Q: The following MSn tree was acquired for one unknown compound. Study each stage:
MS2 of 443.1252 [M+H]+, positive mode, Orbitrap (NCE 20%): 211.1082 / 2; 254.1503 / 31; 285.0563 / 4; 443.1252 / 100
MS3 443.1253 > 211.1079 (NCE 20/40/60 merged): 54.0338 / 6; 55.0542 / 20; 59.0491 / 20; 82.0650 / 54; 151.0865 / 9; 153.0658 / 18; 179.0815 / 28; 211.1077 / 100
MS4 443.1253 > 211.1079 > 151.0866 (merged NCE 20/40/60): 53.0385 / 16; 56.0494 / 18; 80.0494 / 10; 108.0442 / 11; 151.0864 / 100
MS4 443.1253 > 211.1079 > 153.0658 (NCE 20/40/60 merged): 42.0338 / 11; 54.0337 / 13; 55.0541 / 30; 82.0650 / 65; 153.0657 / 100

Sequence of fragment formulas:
C19H25Cl2N4O4+ -(C9H10Cl2N2O)-> C10H15N2O3+ -(C2H4O2)-> C8H11N2O+
C19H25Cl2N4O4+ -(C9H10Cl2N2O)-> C10H15N2O3+ -(C3H6O)-> C7H9N2O2+
FORMULA: C19H24Cl2N4O4
SMILES: COCCN1C(=O)CN(C2CCN(CC(=O)Nc3ccc(Cl)c(Cl)c3)CC2)C1=O
